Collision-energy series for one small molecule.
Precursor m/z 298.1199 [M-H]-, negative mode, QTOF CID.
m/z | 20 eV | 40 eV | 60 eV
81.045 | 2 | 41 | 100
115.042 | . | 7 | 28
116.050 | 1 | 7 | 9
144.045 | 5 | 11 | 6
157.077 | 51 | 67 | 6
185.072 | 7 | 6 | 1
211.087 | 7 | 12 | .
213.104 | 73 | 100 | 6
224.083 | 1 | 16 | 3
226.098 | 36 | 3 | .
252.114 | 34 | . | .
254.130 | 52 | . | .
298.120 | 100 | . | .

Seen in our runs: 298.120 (C16H16N3O3-) tops the low-energy scan, 81.045 (C4H5N2-) tops the high-energy scan.
Major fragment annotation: 254.130 C15H16N3O-; 252.114 C15H14N3O-; 226.098 C13H12N3O-; 224.083 C13H10N3O-; 213.104 C13H13N2O-; 211.087 C13H11N2O-; 157.077 C10H9N2-; 144.045 C9H6NO-. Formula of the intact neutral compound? C16H17N3O3. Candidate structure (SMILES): Cc1ccn(-c2cccc(C(=O)N3CCCC3C(=O)O)c2)n1. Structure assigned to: 1-[3-(3-methyl-1H-pyrazol-1-yl)benzoyl]pyrrolidine-2-carboxylic acid.
